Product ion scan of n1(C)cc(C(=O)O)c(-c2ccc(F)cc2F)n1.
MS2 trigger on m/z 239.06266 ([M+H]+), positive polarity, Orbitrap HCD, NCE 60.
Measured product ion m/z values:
> 30 %: 42.03367, 107.02882, 127.03500, 134.03969, 152.03031, 153.03810, 160.04292 [C9H5FN2+]
5–30 %: 54.03367, 82.02830, 121.04449, 140.03031, 152.05023, 154.04582, 164.04310, 180.02530, 221.05191 [C11H7F2N2O+]
